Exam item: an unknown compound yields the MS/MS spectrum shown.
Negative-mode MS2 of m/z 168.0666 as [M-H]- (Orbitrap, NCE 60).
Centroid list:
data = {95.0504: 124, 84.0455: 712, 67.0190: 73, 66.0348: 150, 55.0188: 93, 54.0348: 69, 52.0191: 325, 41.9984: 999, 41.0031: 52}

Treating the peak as [M-H]- leaves a neutral of 168.0666 + 1.0073 = 169.0739 Da.
Neutral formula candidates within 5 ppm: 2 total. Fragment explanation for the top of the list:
C8H11NO3 -0.1 ppm, 100%
C6H13F2NS +1.2 ppm, 3%
Only C8H11NO3 explains m/z 41.9984, assigning it to CNO-; C6H13F2NS does not.
Fragments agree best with C8H11NO3, which has 4 rings plus double bonds and a -0.1 ppm error.
Fragment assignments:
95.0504 C6H7O-, loss of C2H3NO2
84.0455 C4H6NO-, loss of C4H4O2
67.0190 C4H3O-, loss of C4H7NO2
66.0348 C4H4N-, loss of C4H6O3
55.0188 C3H3O-, loss of C5H7NO2
54.0348 C3H4N-, loss of C5H6O3
52.0191 C3H2N-, loss of C5H8O3
41.9984 CNO-, loss of C7H10O2; cyanate
41.0031 C2HO-, loss of C6H9NO2
Parts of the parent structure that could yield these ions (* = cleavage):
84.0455 *C(=O)NC1CC1
54.0348 *NC1CC1
The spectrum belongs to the C8H11NO3 compound O=C(O)C1(C(=O)NC2CC2)CC1.
